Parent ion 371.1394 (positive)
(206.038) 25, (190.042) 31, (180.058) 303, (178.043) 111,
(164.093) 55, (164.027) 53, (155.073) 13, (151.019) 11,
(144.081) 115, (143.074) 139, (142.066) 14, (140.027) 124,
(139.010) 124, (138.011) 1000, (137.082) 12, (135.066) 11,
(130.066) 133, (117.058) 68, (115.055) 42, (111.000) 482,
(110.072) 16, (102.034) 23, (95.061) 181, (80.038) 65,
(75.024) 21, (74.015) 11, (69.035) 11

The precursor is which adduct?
[M+H]+
If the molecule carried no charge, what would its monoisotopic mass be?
370.1309
Elemental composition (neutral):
C18H19ClN6O
Any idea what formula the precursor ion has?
C18H20ClN6O+
RDBE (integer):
12
Present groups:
aniline nitrogen, benzene ring, pyrrolidine, aryl chloride
Give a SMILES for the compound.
CN(C)c1cnc(-c2noc(C3CCN(c4ccccc4Cl)C3)n2)cn1
MS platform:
Bruker timsTOF Pro 2
CE:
60 eV
Collision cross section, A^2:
188.3
